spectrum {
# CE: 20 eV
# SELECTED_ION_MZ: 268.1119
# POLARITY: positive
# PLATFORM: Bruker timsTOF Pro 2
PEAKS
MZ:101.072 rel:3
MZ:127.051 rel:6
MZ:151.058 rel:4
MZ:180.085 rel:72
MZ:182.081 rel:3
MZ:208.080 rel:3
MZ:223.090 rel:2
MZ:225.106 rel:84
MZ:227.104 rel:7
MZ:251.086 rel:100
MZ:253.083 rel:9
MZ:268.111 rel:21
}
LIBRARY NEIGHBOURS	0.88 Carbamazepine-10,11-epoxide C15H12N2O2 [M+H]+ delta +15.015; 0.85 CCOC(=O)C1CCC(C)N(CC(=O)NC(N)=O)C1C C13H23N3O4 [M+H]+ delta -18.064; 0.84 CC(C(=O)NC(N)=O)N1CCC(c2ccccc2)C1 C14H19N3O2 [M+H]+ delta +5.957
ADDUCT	[M+H]+
NEUTRAL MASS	267.1041
FORMULA	C12H17N3O2S
SMILES	CC1CC(c2ccsc2)CN1CC(=O)NC(N)=O
